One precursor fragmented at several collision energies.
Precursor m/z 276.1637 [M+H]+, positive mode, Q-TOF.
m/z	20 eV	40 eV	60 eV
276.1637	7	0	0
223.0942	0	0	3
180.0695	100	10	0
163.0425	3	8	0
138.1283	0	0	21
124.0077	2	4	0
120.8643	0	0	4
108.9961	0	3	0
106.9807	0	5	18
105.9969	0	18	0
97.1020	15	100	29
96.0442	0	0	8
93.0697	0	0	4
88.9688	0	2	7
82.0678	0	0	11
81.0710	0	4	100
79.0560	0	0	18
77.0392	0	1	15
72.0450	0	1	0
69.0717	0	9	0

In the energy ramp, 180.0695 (C6H14NO3S+) starts as the base peak and 81.0710 (C6H9+) ends as it.
Question: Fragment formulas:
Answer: 180.0695 C6H14NO3S+; 138.1283 C9H16N+; 106.9807 C2H3O3S+; 105.9969 C2H4NO2S+; 97.1020 C7H13+; 81.0710 C6H9+; 77.0392 C6H5+
Question: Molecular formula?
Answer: C13H25NO3S
Question: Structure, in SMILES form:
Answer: CC(C)CS(=O)(=O)CC(=O)NC1CCC(C)CC1
